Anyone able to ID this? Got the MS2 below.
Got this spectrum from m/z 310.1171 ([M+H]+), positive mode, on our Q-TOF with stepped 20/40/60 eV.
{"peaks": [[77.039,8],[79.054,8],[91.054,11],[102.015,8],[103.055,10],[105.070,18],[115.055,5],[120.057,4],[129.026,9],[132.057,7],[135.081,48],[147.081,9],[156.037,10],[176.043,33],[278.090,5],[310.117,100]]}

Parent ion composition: C15H15F3N3O+
Neutral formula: C15H14F3N3O
RDB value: 9
Substructures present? methoxy; aniline nitrogen; benzene ring; pyrimidine; trifluoromethyl
Inferred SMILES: COc1ccc2c(c1)CN(c1nccc(C(F)(F)F)n1)CC2
